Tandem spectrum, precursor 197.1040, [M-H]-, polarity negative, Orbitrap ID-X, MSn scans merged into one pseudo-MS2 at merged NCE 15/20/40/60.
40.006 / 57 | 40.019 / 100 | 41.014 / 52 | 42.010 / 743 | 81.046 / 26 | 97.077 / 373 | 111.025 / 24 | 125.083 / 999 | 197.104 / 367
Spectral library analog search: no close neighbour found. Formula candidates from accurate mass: C8H14N4O2 (-2.0 ppm). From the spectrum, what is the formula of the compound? C8H14N4O2. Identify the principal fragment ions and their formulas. 125.083 C5H9N4-. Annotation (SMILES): CC(C(=O)O)n1nnnc1C(C)(C)C.
